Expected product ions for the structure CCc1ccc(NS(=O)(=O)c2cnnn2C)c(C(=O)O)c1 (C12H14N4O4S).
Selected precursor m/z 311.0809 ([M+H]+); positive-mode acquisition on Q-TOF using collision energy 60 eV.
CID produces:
  m/z (Th)  INTENSITY Annotation
================================
   77.0392        592      C6H5+
   89.0391        230      C7H5+
   91.0546        748      C7H7+
  103.0544        293      C8H7+
  104.0499        268     C7H6N+
  116.0499        443     C8H6N+
  117.0577        453     C8H7N+
  130.0651        559     C9H8N+
  132.0453        815    C8H6NO+
  144.0450        274    C9H6NO+
  145.0522        229
  171.0556       1000
